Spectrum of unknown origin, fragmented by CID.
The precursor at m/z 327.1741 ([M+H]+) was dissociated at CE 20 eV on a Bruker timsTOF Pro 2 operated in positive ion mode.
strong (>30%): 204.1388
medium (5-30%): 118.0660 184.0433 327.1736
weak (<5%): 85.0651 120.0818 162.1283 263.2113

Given [M+H]+, one obtains M = 327.1741 - 1.0073 = 326.1668 Da.
Of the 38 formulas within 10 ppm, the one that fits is C16H26N2O3S (+1.3 ppm, RDBE 5).
Fragment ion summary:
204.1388 C13H18NO+, loss of C3H9NO2S
184.0433 C8H10NO2S+, loss of C8H17NO
120.0818 C8H10N+, loss of C8H17NO3S
118.0660 C8H8N+, loss of C8H19NO3S
Cleaved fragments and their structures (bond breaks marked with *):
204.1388 *Cc1ccccc1CNC(=O)C(C)(C)C
120.0818 *Cc1ccccc1CN*
118.0660 *Cc1ccccc1CN*
Formula C16H26N2O3S - structure CC(C)NS(=O)(=O)Cc1ccccc1CNC(=O)C(C)(C)C.
Other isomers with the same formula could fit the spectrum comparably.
